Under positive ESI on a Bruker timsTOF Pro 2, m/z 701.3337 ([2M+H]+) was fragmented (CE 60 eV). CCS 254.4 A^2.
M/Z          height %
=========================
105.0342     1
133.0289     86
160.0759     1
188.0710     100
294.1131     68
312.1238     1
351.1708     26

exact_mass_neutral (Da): 350.1630. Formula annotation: C21H22N2O3. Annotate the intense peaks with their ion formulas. 351.1708 C21H23N2O3+, 294.1131 C18H16NO3+, 188.0710 C11H10NO2+, 133.0289 C8H5O2+. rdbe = 12. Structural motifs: amide, methoxy, benzene ring. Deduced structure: COc1cccc2c1CN(C(=O)c1cccc(C(=O)NC3CC3)c1)CC2.
